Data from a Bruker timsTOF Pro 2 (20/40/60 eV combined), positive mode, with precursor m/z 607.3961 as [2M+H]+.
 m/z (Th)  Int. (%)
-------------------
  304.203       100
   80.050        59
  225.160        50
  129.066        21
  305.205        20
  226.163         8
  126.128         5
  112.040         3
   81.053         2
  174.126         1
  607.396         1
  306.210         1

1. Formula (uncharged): C17H25N3O2
2. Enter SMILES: C1CCCCCC1N1CC(C(=O)NCc2ccc[nH]2)CC1=O
